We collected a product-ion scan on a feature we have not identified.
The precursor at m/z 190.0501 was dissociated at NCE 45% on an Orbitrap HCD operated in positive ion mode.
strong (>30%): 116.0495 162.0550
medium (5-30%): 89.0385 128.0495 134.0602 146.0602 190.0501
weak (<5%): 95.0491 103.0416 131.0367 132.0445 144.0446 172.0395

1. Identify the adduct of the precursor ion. [M+H]+
2. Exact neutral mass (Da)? 189.0426
3. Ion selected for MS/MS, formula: C10H8NO3+
4. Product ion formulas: 162.0550 C9H8NO2+, 146.0602 C9H8NO+, 144.0446 C9H6NO+, 128.0495 C9H6N+, 116.0495 C8H6N+
5. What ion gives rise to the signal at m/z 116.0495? C8H6N+
6. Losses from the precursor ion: CO (carbon monoxide) to 162.0550; CO2 (carbon dioxide) to 146.0602; CH2O2 (formic acid (or H2O + CO)) to 144.0446
7. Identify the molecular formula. C10H7NO3
8. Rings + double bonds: 8
9. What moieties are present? carboxylic acid, benzene ring, pyridine
10. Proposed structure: O=C(O)c1ncc2ccccc2c1O
11. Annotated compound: 4-hydroxyisoquinoline-3-carboxylic acid
